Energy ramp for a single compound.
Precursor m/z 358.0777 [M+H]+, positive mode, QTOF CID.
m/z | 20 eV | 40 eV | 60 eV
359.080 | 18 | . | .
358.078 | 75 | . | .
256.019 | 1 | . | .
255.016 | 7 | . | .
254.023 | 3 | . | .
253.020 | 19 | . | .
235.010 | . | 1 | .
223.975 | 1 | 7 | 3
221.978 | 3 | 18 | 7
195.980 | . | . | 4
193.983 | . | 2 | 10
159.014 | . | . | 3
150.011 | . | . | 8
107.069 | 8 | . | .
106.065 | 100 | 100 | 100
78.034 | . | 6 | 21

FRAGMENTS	253.020 C11H10ClN2OS+; 221.978 C10H5ClNOS+; 193.983 C9H5ClNS+; 106.065 C7H8N+; 78.034 C5H4N+
FORMULA	C18H16ClN3OS
SMILES	CN(CCc1ccccn1)C(=O)c1csc(-c2ccc(Cl)cc2)n1
